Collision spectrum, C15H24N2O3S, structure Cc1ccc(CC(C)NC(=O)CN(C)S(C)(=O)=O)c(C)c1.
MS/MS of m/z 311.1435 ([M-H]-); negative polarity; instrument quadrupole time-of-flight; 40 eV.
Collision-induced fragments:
strong (>30%): 78.9862 119.0863 63.9638
weak (<5%): 233.1632 113.0734
CCS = 176.9
